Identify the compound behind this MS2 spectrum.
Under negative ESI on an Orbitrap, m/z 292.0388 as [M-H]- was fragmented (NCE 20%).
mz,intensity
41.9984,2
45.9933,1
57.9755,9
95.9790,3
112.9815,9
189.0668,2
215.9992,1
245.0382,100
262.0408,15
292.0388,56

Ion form [M-H]-; neutral M computed as 292.0388 + 1.0073 = 293.0461.
Only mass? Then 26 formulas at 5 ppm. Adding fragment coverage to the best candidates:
C9H15ClF3NO2S -1.1 ppm, 90%
C12H11N3O4S -3.2 ppm, 98%
C12H8F5NO2 -4.9 ppm, 84%
Result: C12H11N3O4S explains the most MS/MS signal at -3.2 ppm, RDBE 9.
How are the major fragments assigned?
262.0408 C12H10N2O3S-, loss of nitric oxide (NO)
245.0382 C12H9N2O2S-, loss of HNO2
112.9815 C3HN2OS-, loss of C9H9NO3
Fragment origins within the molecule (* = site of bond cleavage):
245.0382 *c1cnc(NC(=O)c2ccc(OCC)cc2)s1
112.9815 *c1ncc([N+](*)=O)s1
So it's CCOc1ccc(C(=O)Nc2ncc([N+](=O)[O-])s2)cc1, which fits C12H11N3O4S.
